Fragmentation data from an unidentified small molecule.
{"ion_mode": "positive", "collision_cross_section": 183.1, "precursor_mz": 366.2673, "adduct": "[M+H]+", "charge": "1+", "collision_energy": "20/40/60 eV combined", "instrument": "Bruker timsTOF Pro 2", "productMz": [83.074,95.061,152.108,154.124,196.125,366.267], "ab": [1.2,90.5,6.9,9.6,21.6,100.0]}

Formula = C19H32FN5O
Smiles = N(CC1CC(F)CN1Cc1cnn(C)c1)C1CCN(C2CCOC2)CC1
